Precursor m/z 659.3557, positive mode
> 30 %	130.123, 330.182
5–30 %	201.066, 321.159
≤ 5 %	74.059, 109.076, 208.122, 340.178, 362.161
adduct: [2M+H]+
neutral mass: 329.1739
formula: C18H23N3O3
smiles: CCCC1CN(C(=O)NCc2cc(=O)[nH]c3ccccc23)CCO1
instrument: Bruker timsTOF Pro 2
collision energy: stepped 20/40/60 eV
ccs: 254.8
